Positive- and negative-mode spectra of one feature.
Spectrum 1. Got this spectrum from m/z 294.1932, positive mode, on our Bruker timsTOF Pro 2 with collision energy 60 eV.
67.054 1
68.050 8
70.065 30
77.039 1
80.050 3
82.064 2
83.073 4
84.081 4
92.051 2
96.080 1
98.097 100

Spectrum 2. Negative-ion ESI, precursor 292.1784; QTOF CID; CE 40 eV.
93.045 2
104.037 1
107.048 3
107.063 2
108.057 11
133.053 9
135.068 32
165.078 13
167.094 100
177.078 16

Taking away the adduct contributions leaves 293.1859 from 294.1932 as [M+H]+; 293.1857 from 292.1784 as [M-H]-.
formula: C14H23N5O2
fragments: from the [M+H]+ precursor, 98.097 C6H12N+; 84.081 C5H10N+; 83.073 C5H9N+; 70.065 C4H8N+; 68.050 C4H6N+
smiles: CCN(CC(=O)N1CC(OC)C(c2c[nH]nn2)C1)C1CC1
